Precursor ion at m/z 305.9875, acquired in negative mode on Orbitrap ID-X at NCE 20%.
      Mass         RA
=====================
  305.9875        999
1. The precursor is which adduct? [M-H]-
2. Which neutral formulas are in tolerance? C11H8F3NO2S2 (-0.3 ppm), C12H4F2N3O3P (-3.4 ppm), C8H9F4NO3S2 (-4.0 ppm); 30 CHNOPSFCl formulas within 5 ppm
3. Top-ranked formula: C11H8F3NO2S2
